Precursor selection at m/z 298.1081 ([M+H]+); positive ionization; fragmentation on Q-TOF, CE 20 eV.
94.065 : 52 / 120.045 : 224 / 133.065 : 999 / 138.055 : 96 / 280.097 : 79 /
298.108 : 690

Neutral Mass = 297.1001
Formula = C17H15NO4
Fragments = 280.097 C17H14NO3+; 138.055 C7H8NO2+; 133.065 C9H9O+; 120.045 C7H6NO+; 94.065 C6H8N+
Neutral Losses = H2O (water) to 280.097
Groups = carboxylic acid, amide, benzene ring
Smiles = O=C(Cc1ccc2c(c1)CCO2)Nc1ccc(C(=O)O)cc1
